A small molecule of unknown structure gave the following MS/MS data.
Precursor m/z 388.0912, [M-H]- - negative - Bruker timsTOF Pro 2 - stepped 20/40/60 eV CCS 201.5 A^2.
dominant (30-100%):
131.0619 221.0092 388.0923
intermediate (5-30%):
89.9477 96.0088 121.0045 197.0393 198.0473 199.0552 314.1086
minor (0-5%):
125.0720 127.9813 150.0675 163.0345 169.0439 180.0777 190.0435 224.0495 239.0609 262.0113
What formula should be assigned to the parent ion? C17H18N5O2S2-
Best-fit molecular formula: C17H19N5O2S2
Identify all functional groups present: amide, aniline nitrogen, thioether, benzene ring
Molecular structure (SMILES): Cc1ccccc1Nc1nnc(SCC(=O)Nc2cc(C(C)C)no2)s1
